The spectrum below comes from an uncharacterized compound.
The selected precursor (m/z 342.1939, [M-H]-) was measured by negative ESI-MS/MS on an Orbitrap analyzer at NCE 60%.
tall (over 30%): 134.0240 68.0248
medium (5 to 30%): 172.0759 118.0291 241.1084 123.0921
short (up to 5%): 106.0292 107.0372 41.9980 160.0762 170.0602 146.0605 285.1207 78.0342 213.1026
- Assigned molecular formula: C18H25N5O2
- Functional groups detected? urea, benzene ring, piperidine
- Which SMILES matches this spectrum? CCCCOc1ccc(NC(=O)N2CCC(n3ccnn3)CC2)cc1
